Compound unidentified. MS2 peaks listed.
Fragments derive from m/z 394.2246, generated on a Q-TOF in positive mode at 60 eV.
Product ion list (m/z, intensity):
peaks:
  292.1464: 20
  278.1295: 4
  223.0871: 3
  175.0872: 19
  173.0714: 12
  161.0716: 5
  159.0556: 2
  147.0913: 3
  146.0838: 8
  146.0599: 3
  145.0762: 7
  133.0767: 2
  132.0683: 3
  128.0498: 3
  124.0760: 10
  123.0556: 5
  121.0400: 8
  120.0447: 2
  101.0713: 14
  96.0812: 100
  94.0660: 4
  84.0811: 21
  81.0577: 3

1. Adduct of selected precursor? [M+H]+
2. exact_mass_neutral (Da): 393.2165
3. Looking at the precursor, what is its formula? C22H28N5O2+
4. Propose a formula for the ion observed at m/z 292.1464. C18H18N3O+
5. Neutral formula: C22H27N5O2
6. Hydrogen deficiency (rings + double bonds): 12
7. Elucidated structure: CNC(=O)CN1CCC(Nc2ccc(C(=O)N3CCc4ccccc43)cn2)CC1
